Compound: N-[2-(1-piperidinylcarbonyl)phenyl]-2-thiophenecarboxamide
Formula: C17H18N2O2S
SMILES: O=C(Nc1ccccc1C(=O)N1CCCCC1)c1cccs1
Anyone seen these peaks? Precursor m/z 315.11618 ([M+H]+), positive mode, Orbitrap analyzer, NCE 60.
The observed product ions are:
Ion m/z | Rel. Int. | ion
----- | ----- | -----
69.06945 | 2 | C5H9+
86.09597 | 96 | C5H12N+
90.03342 | 5 | C6H4N+
110.98947 | 53 | C5H3OS+
146.02327 | 100 | C8H4NO2+
230.02725 | 7 | C12H8NO2S+
